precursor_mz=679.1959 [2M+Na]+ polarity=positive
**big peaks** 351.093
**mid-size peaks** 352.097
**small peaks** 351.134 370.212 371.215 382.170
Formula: C15H15F3N2O3. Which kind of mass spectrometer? Bruker timsTOF Pro 2. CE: 20 eV. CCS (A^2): 248.2.
